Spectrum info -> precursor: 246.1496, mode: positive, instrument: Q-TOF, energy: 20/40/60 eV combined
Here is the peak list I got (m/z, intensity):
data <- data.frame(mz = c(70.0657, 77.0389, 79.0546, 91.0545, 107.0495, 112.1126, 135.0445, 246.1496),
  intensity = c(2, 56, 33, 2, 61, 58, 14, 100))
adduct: [M+H]+
formula: C15H19NO2
groups: amide; phenol; benzene ring; piperidine
name: 1-(4-ethenylpiperidin-1-yl)-2-(2-hydroxyphenyl)ethan-1-one
smiles: C=CC1CCN(C(=O)Cc2ccccc2O)CC1
